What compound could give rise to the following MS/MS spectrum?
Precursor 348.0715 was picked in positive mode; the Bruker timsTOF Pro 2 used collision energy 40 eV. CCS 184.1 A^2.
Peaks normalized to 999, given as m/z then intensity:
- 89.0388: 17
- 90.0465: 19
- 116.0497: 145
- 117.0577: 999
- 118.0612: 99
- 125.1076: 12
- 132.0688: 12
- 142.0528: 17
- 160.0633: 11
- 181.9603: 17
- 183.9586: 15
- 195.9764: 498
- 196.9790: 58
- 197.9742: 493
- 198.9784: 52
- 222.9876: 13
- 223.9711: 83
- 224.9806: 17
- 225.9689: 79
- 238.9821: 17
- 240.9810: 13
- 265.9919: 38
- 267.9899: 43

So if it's [M+H]+, the molecule itself is 348.0715 - 1.0073 = 347.0642 Da.
Allowing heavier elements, C16H18BrN3O fits at +2.6 ppm (RDBE 9).
Assign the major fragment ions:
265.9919 C10H9BrN3O+, loss of C6H10
195.9764 C8H7BrN+, loss of C8H12N2O
117.0577 C8H7N+, loss of C8H12BrN2O
116.0497 C8H6N+, loss of C8H13BrN2O
Formula C16H18BrN3O - structure Brc1cncc(C2(c3nc(C4CCCCC4)no3)CC2)c1.
